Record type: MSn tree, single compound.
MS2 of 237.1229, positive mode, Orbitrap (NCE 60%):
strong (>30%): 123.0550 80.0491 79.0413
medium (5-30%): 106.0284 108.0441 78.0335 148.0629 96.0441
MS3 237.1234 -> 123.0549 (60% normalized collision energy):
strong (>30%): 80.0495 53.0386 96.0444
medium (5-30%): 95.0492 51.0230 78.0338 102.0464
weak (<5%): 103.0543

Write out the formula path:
C12H17N2O3+ -(C6H10O2)-> C6H7N2O+
Question: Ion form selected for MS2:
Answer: [M+H]+
Question: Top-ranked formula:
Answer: C12H16N2O3
Question: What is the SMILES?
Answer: CC(C)C(C)(NC(=O)c1cccnc1)C(=O)O
